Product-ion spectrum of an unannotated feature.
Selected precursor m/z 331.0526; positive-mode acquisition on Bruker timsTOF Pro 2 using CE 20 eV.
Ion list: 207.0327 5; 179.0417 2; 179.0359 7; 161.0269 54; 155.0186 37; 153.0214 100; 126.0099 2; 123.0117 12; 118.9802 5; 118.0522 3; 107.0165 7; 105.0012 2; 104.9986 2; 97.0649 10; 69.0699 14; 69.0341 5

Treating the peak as [M+H]+ leaves a neutral of 331.0526 - 1.0073 = 330.0453 Da.
Accurate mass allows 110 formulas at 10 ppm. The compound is C13H15ClN2O4S (+3.7 ppm, 7 rings plus double bonds).
Fragments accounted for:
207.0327 C10H8ClN2O+, loss of C3H8O3S
179.0359 C9H8ClN2+, loss of C4H8O4S
153.0214 C7H6ClN2+, loss of C6H10O4S
123.0117 C3H7O3S+, loss of C10H9ClN2O
107.0165 C3H7O2S+, loss of C10H9ClN2O2
Cleavage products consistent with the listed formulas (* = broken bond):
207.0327 *C(C)c1nc(-c2ccc(Cl)cc2)no1
123.0117 *S(=O)(=O)CCCO
The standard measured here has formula C13H15ClN2O4S and structure CC(c1nc(-c2ccc(Cl)cc2)no1)S(=O)(=O)CCCO.
